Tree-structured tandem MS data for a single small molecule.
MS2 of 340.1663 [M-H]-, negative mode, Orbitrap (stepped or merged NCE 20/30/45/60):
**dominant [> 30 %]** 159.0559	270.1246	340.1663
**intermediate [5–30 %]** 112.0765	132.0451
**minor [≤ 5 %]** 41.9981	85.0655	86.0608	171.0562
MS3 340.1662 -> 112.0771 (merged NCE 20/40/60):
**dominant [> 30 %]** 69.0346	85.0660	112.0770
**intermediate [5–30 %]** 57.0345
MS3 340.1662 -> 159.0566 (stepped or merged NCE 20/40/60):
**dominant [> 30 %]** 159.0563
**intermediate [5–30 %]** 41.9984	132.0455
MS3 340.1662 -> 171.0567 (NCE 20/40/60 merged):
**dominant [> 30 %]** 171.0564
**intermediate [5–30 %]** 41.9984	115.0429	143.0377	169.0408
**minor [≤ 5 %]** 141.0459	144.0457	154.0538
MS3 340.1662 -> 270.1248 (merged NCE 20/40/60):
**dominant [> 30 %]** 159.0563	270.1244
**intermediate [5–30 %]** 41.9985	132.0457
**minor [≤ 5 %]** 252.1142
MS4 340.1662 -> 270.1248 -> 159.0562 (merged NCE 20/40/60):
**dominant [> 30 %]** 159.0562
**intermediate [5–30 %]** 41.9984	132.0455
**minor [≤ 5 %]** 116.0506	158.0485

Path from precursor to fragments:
C19H22N3O3- -(C13H12N2O2)-> C6H10NO-
C19H22N3O3- -(C10H15NO2)-> C9H7N2O-
C19H22N3O3- -(C9H15NO2)-> C10H7N2O-
C19H22N3O3- -(C4H6O)-> C15H16N3O2- -(C6H9NO)-> C9H7N2O-
1. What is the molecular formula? C19H23N3O3
2. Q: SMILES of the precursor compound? CCCC(=O)N1CCCC(C(=O)Nc2cccc3c(=O)[nH]ccc23)C1
